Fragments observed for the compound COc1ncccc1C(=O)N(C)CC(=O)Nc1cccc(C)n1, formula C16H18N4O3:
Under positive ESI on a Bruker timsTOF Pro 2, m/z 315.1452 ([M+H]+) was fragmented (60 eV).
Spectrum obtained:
136.0396: 100 (C7H6NO2+), 78.0340: 80 (C5H4N+), 80.0498: 24 (C5H6N+), 108.0445: 16 (C6H6NO+)
92.0497: 14 (C6H6N+), 109.0759: 13 (C6H9N2+), 106.0288: 12 (C6H4NO+)
Ion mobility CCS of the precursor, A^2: 173.4
